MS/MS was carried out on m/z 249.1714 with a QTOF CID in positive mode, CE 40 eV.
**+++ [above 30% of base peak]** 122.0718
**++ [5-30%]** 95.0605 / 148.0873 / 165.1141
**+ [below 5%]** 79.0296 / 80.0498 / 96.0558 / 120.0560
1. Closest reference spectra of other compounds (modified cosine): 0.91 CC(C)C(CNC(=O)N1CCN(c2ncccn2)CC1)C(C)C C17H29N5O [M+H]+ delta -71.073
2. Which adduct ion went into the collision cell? [M+H]+
3. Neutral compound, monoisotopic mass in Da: 248.1637
4. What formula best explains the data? C13H20N4O
5. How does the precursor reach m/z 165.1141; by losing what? C5H8O
6. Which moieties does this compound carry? amide, piperazine, pyrimidine
7. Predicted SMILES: CC(C)CC(=O)N1CCN(c2ncccn2)CC1
